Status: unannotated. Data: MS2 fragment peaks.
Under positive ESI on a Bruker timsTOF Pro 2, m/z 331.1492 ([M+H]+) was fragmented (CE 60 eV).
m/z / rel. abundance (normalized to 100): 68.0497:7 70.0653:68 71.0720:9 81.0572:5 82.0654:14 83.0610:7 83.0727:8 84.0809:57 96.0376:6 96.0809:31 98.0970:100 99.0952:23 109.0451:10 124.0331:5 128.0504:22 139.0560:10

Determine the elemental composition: C15H23FN2O3S. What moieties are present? methoxy; tertiary amine; sulfonamide; benzene ring; piperidine; aryl fluoride. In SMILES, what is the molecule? COc1ccc(S(=O)(=O)N(C)C2CCCN(C)C2)c(C)c1F.
